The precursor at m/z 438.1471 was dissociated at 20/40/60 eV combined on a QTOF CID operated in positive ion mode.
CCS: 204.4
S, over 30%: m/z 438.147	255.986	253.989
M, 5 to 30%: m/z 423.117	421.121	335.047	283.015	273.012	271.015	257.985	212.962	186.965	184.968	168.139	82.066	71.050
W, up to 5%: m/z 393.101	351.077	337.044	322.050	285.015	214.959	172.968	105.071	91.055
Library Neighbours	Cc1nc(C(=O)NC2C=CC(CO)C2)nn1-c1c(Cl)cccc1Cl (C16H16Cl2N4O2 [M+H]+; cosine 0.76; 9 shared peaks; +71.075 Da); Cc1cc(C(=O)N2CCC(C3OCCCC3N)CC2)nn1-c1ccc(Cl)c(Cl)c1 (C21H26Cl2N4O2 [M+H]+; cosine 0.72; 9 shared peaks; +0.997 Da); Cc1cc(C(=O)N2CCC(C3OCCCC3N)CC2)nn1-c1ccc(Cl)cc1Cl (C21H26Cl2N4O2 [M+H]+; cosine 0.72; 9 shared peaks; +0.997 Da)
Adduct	[M+H]+
Candidate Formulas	C11H23F3N7O6P (-0.3 ppm), C20H25Cl2N5O2 (+3.0 ppm), C19H21F6N3S (+8.7 ppm), C19H30ClFNO3PS (+9.5 ppm), C17H23ClF3N5O3 (-9.9 ppm); 215 CHNOPSFCl formulas within 10 ppm
Formula	C20H25Cl2N5O2
Smiles	Cc1nc(C(=O)N2CCC(C3OCCCC3N)CC2)nn1-c1c(Cl)cccc1Cl
